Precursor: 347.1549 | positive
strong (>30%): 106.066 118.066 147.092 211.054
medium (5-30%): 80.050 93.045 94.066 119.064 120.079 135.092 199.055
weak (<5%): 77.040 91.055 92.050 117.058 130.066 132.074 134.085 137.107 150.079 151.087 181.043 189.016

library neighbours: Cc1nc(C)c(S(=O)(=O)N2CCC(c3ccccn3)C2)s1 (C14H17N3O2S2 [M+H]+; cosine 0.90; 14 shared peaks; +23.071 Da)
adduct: [M+H]+
formula: C17H22N4O2S
smiles: n1c2c(c(S(=O)(=O)N3CCC(c4ccccn4)C3)n1C)CCCC2
instrument: Bruker timsTOF Pro 2
collision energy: 40 eV
ccs: 181.3
